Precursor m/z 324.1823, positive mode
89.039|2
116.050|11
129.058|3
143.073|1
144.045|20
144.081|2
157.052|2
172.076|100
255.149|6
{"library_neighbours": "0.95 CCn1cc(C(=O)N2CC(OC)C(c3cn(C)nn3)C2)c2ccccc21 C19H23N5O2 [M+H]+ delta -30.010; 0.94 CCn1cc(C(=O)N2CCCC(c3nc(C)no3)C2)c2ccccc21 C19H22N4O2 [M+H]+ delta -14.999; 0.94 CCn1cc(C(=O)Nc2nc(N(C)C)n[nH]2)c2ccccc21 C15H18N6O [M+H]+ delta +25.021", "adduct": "[M+H]+", "neutral_mass": "323.1746", "formula": "C18H21N5O", "smiles": "CCn1cc(C(=O)N2CCCC2Cn2cncn2)c2ccccc21", "name": "1-ethyl-3-{2-[(1H-1,2,4-triazol-1-yl)methyl]pyrrolidine-1-carbonyl}-1H-indole", "instrument": "Bruker timsTOF Pro 2", "collision_energy": "stepped 20/40/60 eV", "ccs": "179.5"}
